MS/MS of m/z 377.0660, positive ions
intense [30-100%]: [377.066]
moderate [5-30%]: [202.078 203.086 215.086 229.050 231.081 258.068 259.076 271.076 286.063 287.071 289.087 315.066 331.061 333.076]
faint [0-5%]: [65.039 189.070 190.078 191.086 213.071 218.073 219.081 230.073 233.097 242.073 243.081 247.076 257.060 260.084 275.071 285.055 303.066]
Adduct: [M+H]+
Formula: C21H12O7
Precursor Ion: C21H13O7+
Class: 1-benzopyrans
Groups: carboxylic acid; lactone; phenol; benzene ring
Name: 5-Carboxyfluorescein
Smiles: O=C(O)c1ccc2c(c1)C(=O)OC21c2ccc(O)cc2Oc2cc(O)ccc21
Instrument: Orbitrap ID-X
Collision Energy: stepped or merged NCE 20/60/75
